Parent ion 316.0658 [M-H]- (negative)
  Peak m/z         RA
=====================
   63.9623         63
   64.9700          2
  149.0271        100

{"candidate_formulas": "C9H21ClN3O3PS (+0.3 ppm), C13H16FNO5S (-0.8 ppm), C14H17F2NOS2 (+3.5 ppm); 25 CHNOPSFCl formulas within 5 ppm", "formula": "C13H16FNO5S", "fragments": "149.0271 C5H9O3S-; 63.9623 O2S-", "smiles": "O=C(O)C(NS(=O)(=O)CC1CCOC1)c1ccccc1F", "instrument": "Orbitrap ID-X", "collision_energy": "stepped or merged NCE 15/20/60"}
